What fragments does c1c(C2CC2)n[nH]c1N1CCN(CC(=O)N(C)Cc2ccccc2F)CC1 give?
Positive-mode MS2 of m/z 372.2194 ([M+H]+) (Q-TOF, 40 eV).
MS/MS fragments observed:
Large, >30%: 205.1453 [C11H17N4+],190.1219. Medium, 5-30%: 162.1033,150.1033,124.0878,175.0988. Small, <5%: 177.1140 [C9H13N4+],174.1035,82.0660 [C5H8N+],148.0875 [C8H10N3+],70.0664 [C4H8N+],134.0721.
